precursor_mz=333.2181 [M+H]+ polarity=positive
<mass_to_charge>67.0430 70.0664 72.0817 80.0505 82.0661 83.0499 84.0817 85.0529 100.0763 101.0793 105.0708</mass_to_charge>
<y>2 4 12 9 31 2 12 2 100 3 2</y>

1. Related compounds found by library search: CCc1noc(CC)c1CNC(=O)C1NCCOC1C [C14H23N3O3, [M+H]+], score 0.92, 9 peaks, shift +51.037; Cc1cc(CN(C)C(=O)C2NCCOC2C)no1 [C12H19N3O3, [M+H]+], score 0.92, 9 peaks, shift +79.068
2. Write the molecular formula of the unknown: C19H28N2O3
3. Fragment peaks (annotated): 100.0763 C5H10NO+, 84.0817 C5H10N+, 82.0661 C5H8N+, 80.0505 C5H6N+, 72.0817 C4H10N+
4. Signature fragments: 84.0817 = tetrahydropyridinium (piperidine type)
5. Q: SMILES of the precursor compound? Cc1ccc(C)c(OC2CCN(C(=O)C3NCCOC3C)CC2)c1
6. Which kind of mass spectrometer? Bruker timsTOF Pro 2
7. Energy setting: 60 eV
8. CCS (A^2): 177.1
